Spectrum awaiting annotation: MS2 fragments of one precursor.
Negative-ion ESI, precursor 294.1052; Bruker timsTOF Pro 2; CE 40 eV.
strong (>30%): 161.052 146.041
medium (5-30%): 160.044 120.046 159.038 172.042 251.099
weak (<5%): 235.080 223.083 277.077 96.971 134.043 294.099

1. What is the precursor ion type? [M-H]-
2. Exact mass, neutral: 295.1121
3. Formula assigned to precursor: C17H13FN3O-
4. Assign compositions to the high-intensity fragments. 251.099 C16H12FN2-; 161.052 C9H6FN2-; 160.044 C9H5FN2-; 159.038 C9H4FN2-; 146.041 C9H5FN-; 120.046 C7H6NO-
5. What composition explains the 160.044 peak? C9H5FN2-
6. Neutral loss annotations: CHNO (isocyanic acid) to 251.099
7. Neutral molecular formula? C17H14FN3O
8. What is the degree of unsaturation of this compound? 12
9. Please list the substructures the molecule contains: amide, aniline nitrogen, benzene ring, pyridine, aryl fluoride
10. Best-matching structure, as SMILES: Fc1cccc2c(NCc3cccc(C(N)=O)c3)ccnc12
11. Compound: 3-{[(8-fluoroquinolin-4-yl)amino]methyl}benzamide
